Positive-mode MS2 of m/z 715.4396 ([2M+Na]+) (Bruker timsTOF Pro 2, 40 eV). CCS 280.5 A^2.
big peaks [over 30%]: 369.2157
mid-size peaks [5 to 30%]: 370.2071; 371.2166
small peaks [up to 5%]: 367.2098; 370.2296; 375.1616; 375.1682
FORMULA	C20H30N2O3
FRAGMENTS	369.2157 C20H30N2NaO3+
